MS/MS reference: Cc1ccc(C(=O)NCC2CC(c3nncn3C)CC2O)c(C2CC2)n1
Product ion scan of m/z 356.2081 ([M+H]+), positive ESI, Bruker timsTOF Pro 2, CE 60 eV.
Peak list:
peak_mz = { 84.056,91.054,116.051,117.058,130.066,131.074,132.081,146.072,147.079,159.069,160.077,162.104 };
I = { 6.3,6.1,6.7,100.0,11.0,24.3,48.3,6.4,6.5,7.3,51.9,6.1 };
assignment = ["C3H6N3+","","C8H6N+","C8H7N+","C9H8N+","C9H9N+","C9H10N+","C8H8N3+","","C8H7N4+","C10H10NO+","C9H12N3+"]
CCS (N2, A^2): 187.6
